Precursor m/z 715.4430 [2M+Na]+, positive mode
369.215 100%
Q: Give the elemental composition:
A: C20H30N2O3
Q: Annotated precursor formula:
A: C40H60N4NaO6+
Q: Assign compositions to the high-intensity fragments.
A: 369.215 C20H30N2NaO3+
Q: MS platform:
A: Bruker timsTOF Pro 2
Q: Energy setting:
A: 40 eV
Q: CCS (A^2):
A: 265.8
